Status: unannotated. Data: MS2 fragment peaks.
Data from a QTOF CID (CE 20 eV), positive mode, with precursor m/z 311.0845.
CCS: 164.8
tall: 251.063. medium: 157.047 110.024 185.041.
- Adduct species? [M+H]+
- Composition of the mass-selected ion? C14H13F2N2O4+
- Label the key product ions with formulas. 251.063 C12H9F2N2O2+; 185.041 C9H7F2O2+; 157.047 C8H7F2O+; 110.024 C5H4NO2+
- Give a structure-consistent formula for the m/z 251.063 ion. C12H9F2N2O2+
- Neutral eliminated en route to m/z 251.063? C2H4O2
- Suggest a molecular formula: C14H12F2N2O4
- Structural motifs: ester; amide; methoxy; benzene ring; aryl fluoride
- Structure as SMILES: COC(=O)C(NC(=O)c1cc(C)no1)c1cc(F)ccc1F
